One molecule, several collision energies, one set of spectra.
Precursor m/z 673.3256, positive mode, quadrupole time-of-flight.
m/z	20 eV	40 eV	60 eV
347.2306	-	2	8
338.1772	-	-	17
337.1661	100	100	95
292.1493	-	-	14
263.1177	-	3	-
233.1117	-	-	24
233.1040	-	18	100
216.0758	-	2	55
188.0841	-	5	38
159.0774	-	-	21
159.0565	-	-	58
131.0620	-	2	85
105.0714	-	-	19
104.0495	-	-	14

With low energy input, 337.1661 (C19H21N4O2+) is the prominent product ion; with high energy input, 233.1040 (C11H13N4O2+) is.
1. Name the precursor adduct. [2M+H]+
2. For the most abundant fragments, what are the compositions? 337.1661 C19H21N4O2+; 233.1040 C11H13N4O2+; 216.0758 C11H10N3O2+; 159.0565 C9H7N2O+; 131.0620 C8H7N2+; 105.0714 C8H9+
3. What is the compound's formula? C19H20N4O2
4. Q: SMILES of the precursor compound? CC(c1ccccc1)N(CC(N)=O)C(=O)Cc1c[nH]c2ncccc12
